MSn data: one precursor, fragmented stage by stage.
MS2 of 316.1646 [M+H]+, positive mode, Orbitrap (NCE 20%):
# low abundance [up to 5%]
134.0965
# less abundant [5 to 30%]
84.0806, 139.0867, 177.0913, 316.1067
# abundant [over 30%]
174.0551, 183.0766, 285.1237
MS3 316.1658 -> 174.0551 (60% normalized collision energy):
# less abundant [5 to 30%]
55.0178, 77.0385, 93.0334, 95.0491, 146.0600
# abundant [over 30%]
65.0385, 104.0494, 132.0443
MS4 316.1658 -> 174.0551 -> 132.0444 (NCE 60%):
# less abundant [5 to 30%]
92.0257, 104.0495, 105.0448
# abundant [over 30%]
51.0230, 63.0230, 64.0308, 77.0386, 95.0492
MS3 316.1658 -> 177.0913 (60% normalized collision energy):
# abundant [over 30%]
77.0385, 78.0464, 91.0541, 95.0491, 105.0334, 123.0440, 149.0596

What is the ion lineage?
C17H22N3O3+ -(C7H14N2O)-> C10H8NO2+ -(C2H2O)-> C8H6NO+
From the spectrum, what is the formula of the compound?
C17H21N3O3
Translate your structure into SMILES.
CNC(=O)C1CCCCN1C(=O)CCc1nc2ccccc2o1
